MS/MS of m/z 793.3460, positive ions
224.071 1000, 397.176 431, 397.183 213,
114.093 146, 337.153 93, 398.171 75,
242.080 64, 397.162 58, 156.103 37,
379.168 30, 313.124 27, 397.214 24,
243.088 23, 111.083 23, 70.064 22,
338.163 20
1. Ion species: [2M+H]+
2. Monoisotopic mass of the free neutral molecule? 396.1685
3. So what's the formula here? C22H24N2O5
4. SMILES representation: O=C(O)CCN(CC1CCCO1)C(=O)c1ccc(C(=O)Nc2ccccc2)cc1
5. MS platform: Bruker timsTOF Pro 2
6. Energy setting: 60 eV
7. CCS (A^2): 289.9
